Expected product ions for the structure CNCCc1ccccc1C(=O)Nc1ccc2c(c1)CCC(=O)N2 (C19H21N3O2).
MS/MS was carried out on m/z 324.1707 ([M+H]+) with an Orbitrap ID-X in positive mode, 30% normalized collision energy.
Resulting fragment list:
105.0698 : 6, 131.0491 : 4, 144.0807 : 11, 162.0913 : 59, 163.0866 : 4, 293.1284 : 100
